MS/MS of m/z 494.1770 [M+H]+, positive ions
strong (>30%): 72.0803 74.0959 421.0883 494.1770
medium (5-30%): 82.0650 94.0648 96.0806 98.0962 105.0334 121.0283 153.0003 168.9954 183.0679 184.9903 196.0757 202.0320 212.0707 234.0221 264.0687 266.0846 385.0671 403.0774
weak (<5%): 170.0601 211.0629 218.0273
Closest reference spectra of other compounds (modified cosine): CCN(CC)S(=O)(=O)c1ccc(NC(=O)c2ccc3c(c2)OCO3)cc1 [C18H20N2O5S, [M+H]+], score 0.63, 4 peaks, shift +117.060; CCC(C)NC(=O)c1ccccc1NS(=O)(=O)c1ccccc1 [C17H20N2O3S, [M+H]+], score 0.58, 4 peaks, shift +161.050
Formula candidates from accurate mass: C16H28FN9O4S2 (+1.5 ppm), C23H31N3O5S2 (-1.6 ppm), C24H32NO6PS (+1.9 ppm); 154 CHNOPSFCl formulas within 5 ppm
Formula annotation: C23H31N3O5S2
Exercise: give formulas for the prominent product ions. 421.0883 C19H21N2O5S2+, 234.0221 C11H8NO3S+, 153.0003 C7H5O2S+, 74.0959 C4H12N+, 72.0803 C4H10N+
Do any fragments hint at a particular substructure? 105.0334 = benzoyl
Sum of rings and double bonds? 10
Q: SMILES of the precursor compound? CCN(CC)S(=O)(=O)c1ccc(NC(=O)c2cccc(S(=O)(=O)N3CCC(C)CC3)c2)cc1
Which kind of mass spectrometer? Orbitrap ID-X
CE: stepped or merged NCE 15/20/30/60
